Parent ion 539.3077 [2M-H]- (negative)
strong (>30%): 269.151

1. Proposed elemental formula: C13H22N2O4
2. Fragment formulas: 269.151 C13H21N2O4-
3. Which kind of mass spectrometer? Bruker timsTOF Pro 2
4. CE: 20 eV
5. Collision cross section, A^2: 229.1
